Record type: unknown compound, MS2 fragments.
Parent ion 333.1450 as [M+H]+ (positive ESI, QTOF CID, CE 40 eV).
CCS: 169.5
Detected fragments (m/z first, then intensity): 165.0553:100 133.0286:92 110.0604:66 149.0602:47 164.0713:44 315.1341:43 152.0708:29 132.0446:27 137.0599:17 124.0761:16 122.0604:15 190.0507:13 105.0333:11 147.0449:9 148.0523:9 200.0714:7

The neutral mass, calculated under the [M+H]+ assumption, is 333.1450 - 1.0073 = 332.1377 Da.
Searched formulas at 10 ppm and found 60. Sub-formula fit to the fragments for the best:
C10H20N8O3S -0.6 ppm, 98%
C17H20N2O5 +1.5 ppm, 100%
C15H22F2N2O2S +2.2 ppm, 99%
Tied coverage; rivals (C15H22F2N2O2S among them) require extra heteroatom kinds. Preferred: C17H20N2O5, +1.5 ppm, RDBE 9.
The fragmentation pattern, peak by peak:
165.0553 C9H9O3+, loss of C8H12N2O2
164.0713 C9H10NO2+, loss of C8H11NO3
149.0602 C9H9O2+, loss of C8H12N2O3
133.0286 C8H5O2+, loss of C9H16N2O3
110.0604 C6H8NO+, loss of C11H13NO4
Fragmentation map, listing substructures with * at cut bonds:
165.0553 *Cc1ccc(OC)c(C(=O)O)c1
149.0602 *Cc1ccc(OC)c(C(*)=O)c1
110.0604 *Cc1c(C)noc1C
The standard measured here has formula C17H20N2O5 and structure COc1ccc(CNC(=O)CCc2c(C)noc2C)cc1C(=O)O.
